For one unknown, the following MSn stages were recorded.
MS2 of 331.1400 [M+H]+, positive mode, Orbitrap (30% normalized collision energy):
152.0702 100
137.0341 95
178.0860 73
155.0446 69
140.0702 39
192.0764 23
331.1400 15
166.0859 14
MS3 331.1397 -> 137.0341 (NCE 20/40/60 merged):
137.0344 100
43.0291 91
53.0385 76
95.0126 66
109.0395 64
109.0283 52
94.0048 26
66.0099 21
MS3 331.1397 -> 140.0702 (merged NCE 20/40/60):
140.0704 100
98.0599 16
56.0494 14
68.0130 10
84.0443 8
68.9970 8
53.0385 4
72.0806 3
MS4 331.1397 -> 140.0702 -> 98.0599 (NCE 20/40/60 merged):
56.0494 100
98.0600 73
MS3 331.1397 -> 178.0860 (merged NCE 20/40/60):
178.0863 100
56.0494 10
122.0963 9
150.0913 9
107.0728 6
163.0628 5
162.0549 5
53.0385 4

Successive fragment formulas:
C16H19N4O4+ -(C10H14N2O2)-> C6H5N2O2+
C16H19N4O4+ -(C9H9N3O2)-> C7H10NO2+ -(C2H2O)-> C5H8NO+
C16H19N4O4+ -(C6H7N3O2)-> C10H12NO2+
formula	C16H18N4O4
smiles	Cc1cc(OC2CN(C(=O)c3ccc(=O)n(C)n3)C2)cc(=O)n1C
